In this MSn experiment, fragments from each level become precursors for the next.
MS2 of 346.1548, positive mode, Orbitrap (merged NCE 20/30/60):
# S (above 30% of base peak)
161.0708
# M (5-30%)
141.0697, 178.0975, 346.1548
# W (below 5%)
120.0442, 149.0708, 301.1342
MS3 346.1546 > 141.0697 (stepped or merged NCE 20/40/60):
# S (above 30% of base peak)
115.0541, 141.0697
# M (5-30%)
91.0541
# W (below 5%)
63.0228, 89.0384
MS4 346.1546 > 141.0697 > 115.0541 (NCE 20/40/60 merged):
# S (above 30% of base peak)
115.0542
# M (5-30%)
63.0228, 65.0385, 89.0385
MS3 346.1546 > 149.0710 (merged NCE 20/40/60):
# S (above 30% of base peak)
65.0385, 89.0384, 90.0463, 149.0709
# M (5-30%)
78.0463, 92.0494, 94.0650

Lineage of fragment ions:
C21H20N3O2+ -(C10H11N3O2)-> C11H9+ -(C2H2)-> C9H7+
C21H20N3O2+ -(C13H11NO)-> C8H9N2O+
ADDUCT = [M+H]+
FORMULA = C21H19N3O2
SMILES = Cn1nc(CNC(=O)Cc2cccc3ccccc23)cc1-c1ccco1
